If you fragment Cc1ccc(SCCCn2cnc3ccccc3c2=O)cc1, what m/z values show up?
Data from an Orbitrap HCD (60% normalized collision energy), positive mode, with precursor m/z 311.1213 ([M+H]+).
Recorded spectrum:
M/Z  norm. int.  annotation
137.0415  100  C8H9S+
44.9791  36  CHS+
123.0258  36  C7H7S+
73.0102  6  C3H5S+
91.0538  5  C7H7+
147.0548  5  C8H7N2O+
93.0695  5  C7H9+
163.0573  5  C10H11S+
